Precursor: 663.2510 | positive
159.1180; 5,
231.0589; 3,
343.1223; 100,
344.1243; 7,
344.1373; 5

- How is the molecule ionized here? [2M+Na]+
- Neutral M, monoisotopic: 320.1307
- what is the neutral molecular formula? C15H20N4O2S
- MS2 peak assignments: 159.1180 C12H15+
- Enter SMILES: Cc1ccc(C2CCN(S(=O)(=O)c3nncn3C)C2)c(C)c1
- Instrument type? Bruker timsTOF Pro 2
- Energy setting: 60 eV
- CCS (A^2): 241.6
